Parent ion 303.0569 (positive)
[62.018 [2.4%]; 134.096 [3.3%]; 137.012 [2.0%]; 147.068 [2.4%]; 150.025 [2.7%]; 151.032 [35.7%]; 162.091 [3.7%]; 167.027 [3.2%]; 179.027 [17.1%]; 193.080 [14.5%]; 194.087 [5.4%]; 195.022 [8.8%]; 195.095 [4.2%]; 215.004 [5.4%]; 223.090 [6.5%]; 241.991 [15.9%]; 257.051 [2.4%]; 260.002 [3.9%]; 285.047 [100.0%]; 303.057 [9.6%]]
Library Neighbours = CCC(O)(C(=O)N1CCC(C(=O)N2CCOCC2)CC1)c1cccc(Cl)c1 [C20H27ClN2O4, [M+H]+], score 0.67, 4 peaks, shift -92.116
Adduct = [M+H]+
Formula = C11H15N2O4PS
Precursor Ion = C11H16N2O4PS+
Fragments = 285.047 C11H14N2O3PS+; 179.027 C8H7N2OS+; 151.032 C7H7N2S+
Class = Azoles / Thiazoles
Groups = furan; thiazole
Smiles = CC(C)Cc1sc(N)nc1-c1ccc(P(=O)(O)O)o1
Instrument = Orbitrap ID-X
Collision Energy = NCE 45%
